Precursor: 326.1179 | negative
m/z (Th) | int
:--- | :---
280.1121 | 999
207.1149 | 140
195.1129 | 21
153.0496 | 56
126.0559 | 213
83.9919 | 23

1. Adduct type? [M+HCOO]-
2. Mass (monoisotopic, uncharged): 281.1198
3. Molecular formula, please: C13H19N3O2S
4. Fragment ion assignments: 280.1121 C13H18N3O2S-, 153.0496 C7H9N2S-, 126.0559 C6H8NO2-
5. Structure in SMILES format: O=C(NCC1(CO)CC1)NC(c1nccs1)C1CC1
6. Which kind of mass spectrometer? Bruker timsTOF Pro 2
7. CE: 20 eV
8. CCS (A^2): 176.4
